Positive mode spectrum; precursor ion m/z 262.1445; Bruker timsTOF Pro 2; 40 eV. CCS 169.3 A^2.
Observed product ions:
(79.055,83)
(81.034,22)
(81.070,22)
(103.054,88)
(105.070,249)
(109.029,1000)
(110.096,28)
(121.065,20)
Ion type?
[M+H-NH3]+
So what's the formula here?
C15H22N2O3
In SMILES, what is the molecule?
NCc1ccc(C(=O)N2CCC(C3CCOCC3)C2)o1
